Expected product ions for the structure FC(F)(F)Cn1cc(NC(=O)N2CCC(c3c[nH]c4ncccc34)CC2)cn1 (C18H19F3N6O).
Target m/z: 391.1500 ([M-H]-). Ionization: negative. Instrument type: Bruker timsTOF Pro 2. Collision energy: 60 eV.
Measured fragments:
Peak m/z: 200.120,143.062,156.070,108.021,122.016,198.103,130.053,117.045
Intensity: 100,51,15,10,6,3,3,3
annotation: -,C9H7N2-,-,C4H2N3O-,C5HFN3-,C12H12N3-,-,C7H5N2-
Collision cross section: 198.5
